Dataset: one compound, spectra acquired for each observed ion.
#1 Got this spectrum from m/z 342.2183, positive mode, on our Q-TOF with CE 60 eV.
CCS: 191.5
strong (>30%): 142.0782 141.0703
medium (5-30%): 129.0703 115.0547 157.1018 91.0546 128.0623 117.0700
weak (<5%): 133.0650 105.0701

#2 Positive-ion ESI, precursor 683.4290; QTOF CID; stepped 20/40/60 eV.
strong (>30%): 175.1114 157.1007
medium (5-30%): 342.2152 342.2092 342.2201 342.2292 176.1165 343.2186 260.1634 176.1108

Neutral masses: 341.2110 from 342.2183 as [M+H]+, 341.2109 from 683.4290 as [2M+H]+.
- MolecularFormula: C20H27N3O2
- Annotated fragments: from the [M+H]+ precursor, 157.1018 C12H13+, 142.0782 C11H10+, 141.0703 C11H9+, 129.0703 C10H9+, 115.0547 C9H7+
- Give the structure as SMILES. CCC(C)(C)c1ccccc1C(=O)NC1CCOC1c1cnn(C)c1
